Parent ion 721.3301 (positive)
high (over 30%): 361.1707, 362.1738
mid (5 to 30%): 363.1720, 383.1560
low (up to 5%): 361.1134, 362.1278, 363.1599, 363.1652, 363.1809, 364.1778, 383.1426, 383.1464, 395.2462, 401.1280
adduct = [2M+H]+
neutral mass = 360.1620
formula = C18H24N4O2S
instrument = Bruker timsTOF Pro 2
collision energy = 20 eV
ccs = 258.2
